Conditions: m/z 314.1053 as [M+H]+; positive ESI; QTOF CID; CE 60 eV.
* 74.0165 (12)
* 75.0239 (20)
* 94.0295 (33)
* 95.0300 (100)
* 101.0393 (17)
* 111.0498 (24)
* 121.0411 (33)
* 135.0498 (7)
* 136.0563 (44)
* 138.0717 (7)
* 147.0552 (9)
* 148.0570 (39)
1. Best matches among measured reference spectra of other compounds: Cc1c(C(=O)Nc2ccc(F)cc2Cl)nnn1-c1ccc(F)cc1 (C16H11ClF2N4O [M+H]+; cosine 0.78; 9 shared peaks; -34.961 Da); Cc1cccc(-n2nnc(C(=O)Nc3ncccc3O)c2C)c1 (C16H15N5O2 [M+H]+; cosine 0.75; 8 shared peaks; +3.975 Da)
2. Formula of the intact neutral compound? C15H12FN5O2
3. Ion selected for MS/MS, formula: C15H13FN5O2+
4. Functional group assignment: amide; benzene ring; pyridine; aryl fluoride
5. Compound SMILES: Cc1c(C(=O)Nc2ncccc2O)nnn1-c1ccc(F)cc1
6. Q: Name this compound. 1-(4-fluorophenyl)-N-(3-hydroxypyridin-2-yl)-5-methyl-1H-1,2,3-triazole-4-carboxamide
